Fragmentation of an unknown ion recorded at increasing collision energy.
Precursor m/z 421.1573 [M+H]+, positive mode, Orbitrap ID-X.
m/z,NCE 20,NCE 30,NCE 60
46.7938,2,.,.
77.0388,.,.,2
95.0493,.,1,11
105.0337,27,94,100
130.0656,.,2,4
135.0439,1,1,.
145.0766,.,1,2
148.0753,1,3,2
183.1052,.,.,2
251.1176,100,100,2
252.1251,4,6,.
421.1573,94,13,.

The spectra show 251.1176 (C16H15N2O+) as the strongest signal at low energy, with 105.0337 (C7H5O+) taking its place at high energy.
1. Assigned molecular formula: C24H24N2O3S
2. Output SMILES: Cc1ccc(C)c(S(=O)(=O)Nc2ccc3c(c2)CCCN3C(=O)c2ccccc2)c1
